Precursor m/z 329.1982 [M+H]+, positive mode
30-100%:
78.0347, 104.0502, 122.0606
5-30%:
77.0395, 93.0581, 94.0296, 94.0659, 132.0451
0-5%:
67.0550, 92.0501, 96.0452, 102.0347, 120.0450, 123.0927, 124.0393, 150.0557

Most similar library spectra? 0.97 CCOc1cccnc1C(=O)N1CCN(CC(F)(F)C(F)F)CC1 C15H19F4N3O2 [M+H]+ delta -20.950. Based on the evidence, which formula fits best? C18H24N4O2. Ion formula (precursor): C18H25N4O2+. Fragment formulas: 122.0606 C7H8NO+; 104.0502 C7H6N+; 78.0347 C5H4N+. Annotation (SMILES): CCOc1cccnc1C(=O)N1CCC(c2cnn(CC)c2)CC1. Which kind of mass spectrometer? Bruker timsTOF Pro 2. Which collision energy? 60 eV. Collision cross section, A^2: 175.4.
